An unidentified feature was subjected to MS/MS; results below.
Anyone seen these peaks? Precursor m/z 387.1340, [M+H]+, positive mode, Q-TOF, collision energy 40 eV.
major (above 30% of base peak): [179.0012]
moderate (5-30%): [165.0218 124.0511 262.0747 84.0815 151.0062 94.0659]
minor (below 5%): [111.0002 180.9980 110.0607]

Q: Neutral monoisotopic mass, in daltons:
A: 386.1258
Q: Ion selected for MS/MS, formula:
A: C18H20ClN6O2+
Q: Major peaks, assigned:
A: 262.0747 C13H13ClN3O+; 179.0012 C8H4ClN2O+; 165.0218 C8H6ClN2+; 124.0511 C5H6N3O+; 84.0815 C5H10N+
Q: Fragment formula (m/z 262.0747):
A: C13H13ClN3O+
Q: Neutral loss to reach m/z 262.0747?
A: C5H7N3O
Q: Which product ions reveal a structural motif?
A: 84.0815 = tetrahydropyridinium (piperidine type)
Q: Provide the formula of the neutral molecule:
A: C18H19ClN6O2
Q: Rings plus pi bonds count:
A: 12
Q: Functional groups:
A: urea; benzene ring; piperidine; pyrazole; aryl chloride
Q: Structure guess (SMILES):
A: Cn1cc(NC(=O)N2CCCC(c3nc(-c4ccc(Cl)cc4)no3)C2)cn1
